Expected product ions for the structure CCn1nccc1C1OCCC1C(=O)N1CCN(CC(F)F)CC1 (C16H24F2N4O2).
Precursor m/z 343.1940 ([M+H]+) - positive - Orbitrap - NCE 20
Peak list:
69.033 (3) [C4H5O+]
97.028 (3) [C5H5O2+]
149.088 (7) [C6H11F2N2+]
149.107 (2) [C9H13N2+]
151.104 (2) [C6H13F2N2+]
177.083 (100) [C7H11F2N2O+]
193.097 (3) [C10H13N2O2+]
195.113 (4) [C10H15N2O2+]
247.125 (28) [C11H17F2N2O2+]
343.194 (43) [C16H25F2N4O2+]
